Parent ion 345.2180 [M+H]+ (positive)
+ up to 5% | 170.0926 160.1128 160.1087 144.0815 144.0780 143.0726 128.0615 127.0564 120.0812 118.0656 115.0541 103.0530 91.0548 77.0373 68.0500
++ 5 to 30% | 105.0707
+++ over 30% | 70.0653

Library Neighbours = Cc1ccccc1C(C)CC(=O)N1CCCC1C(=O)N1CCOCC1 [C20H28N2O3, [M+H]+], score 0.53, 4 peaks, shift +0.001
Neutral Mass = 344.2100
Candidate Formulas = C15H31F3N2OS (-0.6 ppm), C12H30ClFN6O2 (+1.3 ppm), C20H28N2O3 (+2.1 ppm), C18H30F2N2S (+2.8 ppm), C14H29N6O2P (+5.1 ppm); 27 CHNOPSFCl formulas within 10 ppm
Formula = C20H28N2O3
Precursor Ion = C20H29N2O3+
Fragments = 105.0707 C8H9+; 91.0548 C7H7+; 70.0653 C4H8N+
Diagnostic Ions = 91.0548 = benzyl/tropylium; 70.0653 = pyrrolinium (proline/pyrrolidine immonium)
Smiles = CCCC(=O)N1CCCC1C(=O)N1CC(C)OC(c2ccccc2)C1
Instrument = Bruker timsTOF Pro 2
Collision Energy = 60 eV
Ccs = 182.3
